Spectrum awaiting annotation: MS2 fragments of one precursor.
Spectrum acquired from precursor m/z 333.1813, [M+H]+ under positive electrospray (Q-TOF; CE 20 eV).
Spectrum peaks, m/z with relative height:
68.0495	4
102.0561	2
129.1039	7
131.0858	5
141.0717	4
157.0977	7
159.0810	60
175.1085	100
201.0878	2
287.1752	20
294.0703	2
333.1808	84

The [M+H]+ assignment implies a neutral mass of 333.1813 - 1.0073 = 332.1740 Da.
36 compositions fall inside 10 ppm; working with C18H24N2O4 (+1.3 ppm; RDBE 8).
Product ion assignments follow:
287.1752 C17H23N2O2+, loss of formic acid (or H2O + CO) (CH2O2)
175.1085 C7H15N2O3+, loss of C11H10O
159.0810 C11H11O+, loss of C7H14N2O3
157.0977 C7H13N2O2+, loss of C11H12O2
129.1039 C6H13N2O+, loss of C12H12O3
Candidate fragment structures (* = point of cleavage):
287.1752 *CN(C)C1CN(C(=O)C2CC2c2ccccc2C)CC1O
175.1085 *N1CC(O)C(N(C)CC(=O)O)C1
159.0810 *C(=O)C1CC1c1ccccc1C
129.1039 *CN(C)C1CN(*)CC1O
Pretty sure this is 2-{[(4R)-4-hydroxy-1-[2-(2-methylphenyl)cyclopropanecarbonyl]pyrrolidin-3-yl](methyl)amino}acetic acid, C18H24N2O4, SMILES O=C(C1CC1c1ccccc1C)N1CC(O)C(N(C)CC(=O)O)C1.
